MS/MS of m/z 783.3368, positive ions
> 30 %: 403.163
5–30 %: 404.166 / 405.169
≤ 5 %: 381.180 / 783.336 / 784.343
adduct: [2M+Na]+
neutral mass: 380.1736
formula: C22H24N2O4
precursor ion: C44H48N4NaO8+
fragments: 403.163 C22H24N2NaO4+
instrument: Bruker timsTOF Pro 2
collision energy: 20/40/60 eV combined
ccs: 271.6
